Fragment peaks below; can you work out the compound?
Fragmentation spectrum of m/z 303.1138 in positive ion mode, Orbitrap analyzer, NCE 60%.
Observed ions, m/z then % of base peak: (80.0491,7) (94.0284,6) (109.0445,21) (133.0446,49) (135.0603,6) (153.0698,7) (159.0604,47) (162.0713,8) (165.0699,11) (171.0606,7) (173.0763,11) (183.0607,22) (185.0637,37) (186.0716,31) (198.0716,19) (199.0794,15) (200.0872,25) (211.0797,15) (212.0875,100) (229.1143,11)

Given [M+H]+, one obtains M = 303.1138 - 1.0073 = 302.1065 Da.
Mass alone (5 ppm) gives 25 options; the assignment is C16H15FN2O3, error -0.5 ppm, RDBE 10.
Sub-formulas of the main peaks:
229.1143 C14H14FN2+, loss of C2H2O3
162.0713 C10H9FN+, loss of C6H7NO3
135.0603 C9H8F+, loss of C7H8N2O3
133.0446 C9H6F+, loss of C7H10N2O3
109.0445 C7H6F+, loss of C9H10N2O3; fluorobenzyl
94.0284 C5H4NO+, loss of C11H12FNO2
80.0491 C5H6N+, loss of C11H10FNO3
Substructure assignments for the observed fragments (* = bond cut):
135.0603 *CCCc1cccc(F)c1
109.0445 *Cc1cccc(F)c1
80.0491 *c1ccnc(*)c1
Output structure O=C(NCCCc1cccc(F)c1)c1ccnc(C(=O)O)c1, formula C16H15FN2O3.
